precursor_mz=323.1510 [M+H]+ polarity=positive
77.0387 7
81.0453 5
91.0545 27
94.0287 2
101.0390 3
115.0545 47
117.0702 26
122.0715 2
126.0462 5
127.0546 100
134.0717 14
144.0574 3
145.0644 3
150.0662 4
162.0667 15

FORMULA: C18H18N4O2
FRAGMENTS: 162.0667 C8H8N3O+; 134.0717 C7H8N3+; 127.0546 C10H7+; 117.0702 C9H9+; 115.0545 C9H7+; 91.0545 C7H7+; 81.0453 C4H5N2+; 77.0387 C6H5+
GROUPS: amide; benzene ring; furan
SMILES: c1ccc(-c2nnc(CCNC(=O)C3CC3c3ccccc3)[nH]2)o1
INSTRUMENT: Bruker timsTOF Pro 2
COLLISION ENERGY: 60 eV
CCS: 182.1
